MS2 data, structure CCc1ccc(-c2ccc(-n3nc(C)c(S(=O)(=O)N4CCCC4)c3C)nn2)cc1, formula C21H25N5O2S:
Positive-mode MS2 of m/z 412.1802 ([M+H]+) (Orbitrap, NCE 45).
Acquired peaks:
strong (>30%): 293.140 236.118 224.118
medium (5-30%): 412.180 341.106 323.096 295.156 279.161 278.153 277.145 226.134 72.081
